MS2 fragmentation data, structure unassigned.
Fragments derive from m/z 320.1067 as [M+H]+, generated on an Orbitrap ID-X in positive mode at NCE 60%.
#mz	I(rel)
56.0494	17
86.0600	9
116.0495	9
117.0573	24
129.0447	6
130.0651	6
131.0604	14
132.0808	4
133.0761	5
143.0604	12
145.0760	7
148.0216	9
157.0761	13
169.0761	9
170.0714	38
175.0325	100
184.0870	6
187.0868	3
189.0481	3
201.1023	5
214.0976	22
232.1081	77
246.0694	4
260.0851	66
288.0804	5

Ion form [M+H]+; neutral M computed as 320.1067 - 1.0073 = 319.0994.
Accurate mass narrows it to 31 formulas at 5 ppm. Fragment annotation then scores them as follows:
C7H19ClFN7O2S +0.2 ppm, 60%
C15H17N3O3S +1.1 ppm, 100%
C9H18N7O2PS +4.4 ppm, 99%
Record: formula C15H17N3O3S; mass accuracy +1.1 ppm; RDBE 9; chosen by fragment support.
Proposed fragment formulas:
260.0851 C13H14N3OS+, loss of C2H4O2
214.0976 C12H12N3O+, loss of C3H6O2S
175.0325 C9H7N2S+, loss of C6H11NO3
170.0714 C10H8N3+, loss of C5H10O3S
56.0494 C3H6N+, loss of C12H12N2O3S
Give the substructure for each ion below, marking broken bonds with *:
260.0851 *CSc1nc(N2CCOCC2)c2ccccc2n1
214.0976 *c1nc(N2CCOCC2)c2ccccc2n1
175.0325 *CSc1nc(*)c2ccccc2n1
The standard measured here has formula C15H17N3O3S and structure COC(=O)CSc1nc(N2CCOCC2)c2ccccc2n1.
